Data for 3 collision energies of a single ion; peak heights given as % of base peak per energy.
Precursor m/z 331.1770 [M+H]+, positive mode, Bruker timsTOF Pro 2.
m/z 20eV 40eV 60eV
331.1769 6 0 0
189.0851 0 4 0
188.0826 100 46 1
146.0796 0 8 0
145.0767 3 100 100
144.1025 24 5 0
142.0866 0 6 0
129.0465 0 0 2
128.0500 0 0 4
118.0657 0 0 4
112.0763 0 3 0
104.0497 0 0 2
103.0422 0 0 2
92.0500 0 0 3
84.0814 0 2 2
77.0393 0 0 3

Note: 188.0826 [C10H10N3O+] is the top peak at low CE, replaced by 145.0767 [C9H9N2+] once the energy is high.
Fragments: 188.0826 C10H10N3O+, 145.0767 C9H9N2+, 144.1025 C7H14NO2+
Formula: C17H22N4O3
Smiles: COC(=O)C1CCCN(C(=O)NCc2nc3ccccc3n2C)C1
